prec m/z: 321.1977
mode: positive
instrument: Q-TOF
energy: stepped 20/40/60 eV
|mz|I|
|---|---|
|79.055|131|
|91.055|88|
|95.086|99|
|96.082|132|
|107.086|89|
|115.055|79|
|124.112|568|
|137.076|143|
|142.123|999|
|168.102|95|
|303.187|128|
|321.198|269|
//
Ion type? [M+H]+. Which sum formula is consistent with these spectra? C18H25FN2O2. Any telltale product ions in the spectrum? 91.055 = benzyl/tropylium. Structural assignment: Cc1ccc(F)c(CCNC(=O)N2CCC(O)CC23CCC3)c1.
